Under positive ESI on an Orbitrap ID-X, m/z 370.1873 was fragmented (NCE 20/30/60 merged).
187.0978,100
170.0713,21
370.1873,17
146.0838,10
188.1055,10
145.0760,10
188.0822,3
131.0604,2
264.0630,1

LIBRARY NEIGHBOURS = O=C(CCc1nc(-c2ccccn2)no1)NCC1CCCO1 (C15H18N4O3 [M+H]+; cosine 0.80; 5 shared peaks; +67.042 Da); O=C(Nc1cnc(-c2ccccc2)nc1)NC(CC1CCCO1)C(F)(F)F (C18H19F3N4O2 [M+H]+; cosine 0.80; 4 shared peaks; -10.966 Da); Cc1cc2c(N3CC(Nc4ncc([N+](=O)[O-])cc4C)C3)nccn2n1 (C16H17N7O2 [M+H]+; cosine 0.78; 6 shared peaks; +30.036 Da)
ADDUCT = [M+H]+
FORMULA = C19H23N5O3
NAME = trimetrexate
SMILES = COc1cc(NCc2ccc3nc(N)nc(N)c3c2C)cc(OC)c1OC
